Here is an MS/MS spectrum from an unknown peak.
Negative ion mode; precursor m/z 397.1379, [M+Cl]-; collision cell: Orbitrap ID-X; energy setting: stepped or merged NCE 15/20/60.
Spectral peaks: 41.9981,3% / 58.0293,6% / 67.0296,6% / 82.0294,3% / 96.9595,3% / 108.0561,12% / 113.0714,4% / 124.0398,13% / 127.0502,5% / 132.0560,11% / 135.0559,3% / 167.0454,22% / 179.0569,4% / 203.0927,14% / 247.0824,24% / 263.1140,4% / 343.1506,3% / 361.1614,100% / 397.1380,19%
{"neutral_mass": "362.1703", "precursor_ion": "C16H22ClN6O4-", "fragments": "361.1614 C16H21N6O4-, 247.0824 C11H11N4O3-, 203.0927 C10H11N4O-", "neutral_losses": "ClH (hydrogen chloride) to 361.1614", "formula": "C16H22N6O4", "rdbe": "9", "class": "Carboxylic acids and derivatives / Amino acids, peptides, and analogues", "np_class": "Amino acids and Peptides > Small peptides", "groups": "amide, lactam, pyrrolidine, imidazole", "smiles": "NC(=O)C1CCCN1C(=O)C(Cc1cnc[nH]1)NC(=O)C1CCC(=O)N1", "name": "protirelin"}
